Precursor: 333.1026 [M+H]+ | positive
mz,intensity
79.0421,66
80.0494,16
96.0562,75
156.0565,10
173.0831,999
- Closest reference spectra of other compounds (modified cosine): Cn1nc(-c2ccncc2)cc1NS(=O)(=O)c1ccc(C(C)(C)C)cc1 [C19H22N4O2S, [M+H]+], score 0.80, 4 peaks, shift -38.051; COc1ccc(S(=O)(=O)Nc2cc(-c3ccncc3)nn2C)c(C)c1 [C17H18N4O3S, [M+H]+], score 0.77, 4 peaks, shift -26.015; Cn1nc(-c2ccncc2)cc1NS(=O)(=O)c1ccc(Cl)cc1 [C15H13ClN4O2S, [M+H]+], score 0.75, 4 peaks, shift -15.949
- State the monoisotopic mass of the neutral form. 332.0943
- Formula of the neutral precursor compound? C15H16N4O3S
- MS2 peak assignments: 173.0831 C9H9N4+, 96.0562 C4H6N3+, 79.0421 C5H5N+
- Anyone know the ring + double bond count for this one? 10
- In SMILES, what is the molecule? n1ccc(NS(=O)(=O)c2cc(C)oc2C)n1Cc1cccnc1
- Name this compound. 2,5-dimethyl-N-{1-[(pyridin-3-yl)methyl]-1H-pyrazol-5-yl}furan-3-sulfonamide
- Which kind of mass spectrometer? Bruker timsTOF Pro 2
- Energy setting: 40 eV
- Collision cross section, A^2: 175.7
